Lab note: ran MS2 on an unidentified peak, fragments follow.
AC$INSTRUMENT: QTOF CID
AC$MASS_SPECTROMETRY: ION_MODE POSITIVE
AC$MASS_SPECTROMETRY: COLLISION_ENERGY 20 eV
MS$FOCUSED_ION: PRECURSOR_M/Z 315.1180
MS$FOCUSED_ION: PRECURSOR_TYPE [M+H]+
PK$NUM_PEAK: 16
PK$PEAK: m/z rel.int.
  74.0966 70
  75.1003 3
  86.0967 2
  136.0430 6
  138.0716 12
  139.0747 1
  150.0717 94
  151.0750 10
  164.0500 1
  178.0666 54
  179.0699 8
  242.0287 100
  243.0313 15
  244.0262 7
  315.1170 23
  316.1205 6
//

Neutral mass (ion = [M+H]+): 315.1180 - 1.0073 = 314.1107 Da.
Taking C14H19FN2O3S from the 51 candidates at 10 ppm (+2.2 ppm error, RDBE 6).
Annotated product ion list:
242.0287 C10H9FNO3S+, loss of diethylamine (C4H11N)
178.0666 C10H9FNO+, loss of C4H11NO2S
150.0717 C9H9FN+, loss of C5H11NO3S
138.0716 C8H9FN+, loss of C6H11NO3S
74.0966 C4H12N+, loss of C10H8FNO3S
Substructures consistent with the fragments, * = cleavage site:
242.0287 *S(=O)(=O)CC(=O)N1CCc2ccc(F)cc21
178.0666 *CC(=O)N1CCc2ccc(F)cc21
138.0716 *N1CCc2ccc(F)cc21
74.0966 *N(CC)CC
Which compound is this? N,N-diethyl-2-(6-fluoro-2,3-dihydro-1H-indol-1-yl)-2-oxoethane-1-sulfonamide, C14H19FN2O3S, SMILES CCN(CC)S(=O)(=O)CC(=O)N1CCc2ccc(F)cc21.
